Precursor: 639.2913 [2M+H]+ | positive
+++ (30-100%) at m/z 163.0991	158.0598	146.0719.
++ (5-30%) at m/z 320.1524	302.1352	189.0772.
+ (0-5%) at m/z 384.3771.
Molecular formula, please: C18H17N5O
Fragment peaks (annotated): 163.0991 C8H11N4+, 158.0598 C10H8NO+, 146.0719 C8H8N3+
Output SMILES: Cc1ccc2cc(C(=O)NCCc3nnc4ccccn34)[nH]c2c1
Instrument: Bruker timsTOF Pro 2
Collision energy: 60 eV
CCS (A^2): 231.2
